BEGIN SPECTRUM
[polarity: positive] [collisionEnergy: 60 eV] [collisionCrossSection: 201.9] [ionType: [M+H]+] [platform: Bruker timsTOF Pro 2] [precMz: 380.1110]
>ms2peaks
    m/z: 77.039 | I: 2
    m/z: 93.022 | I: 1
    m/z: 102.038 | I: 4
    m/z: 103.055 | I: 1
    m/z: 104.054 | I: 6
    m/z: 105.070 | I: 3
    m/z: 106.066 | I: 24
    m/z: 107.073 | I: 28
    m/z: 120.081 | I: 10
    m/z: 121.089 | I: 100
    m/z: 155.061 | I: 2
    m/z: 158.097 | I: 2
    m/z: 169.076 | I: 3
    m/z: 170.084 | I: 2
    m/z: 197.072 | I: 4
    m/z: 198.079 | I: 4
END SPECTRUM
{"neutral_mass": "379.1024", "formula": "C17H21N3O3S2", "groups": "amide, sulfonamide, thioether, benzene ring", "smiles": "Cc1cc(C)cc(NC(=O)c2cc(S(=O)(=O)N3CCSCC3)c[nH]2)c1"}
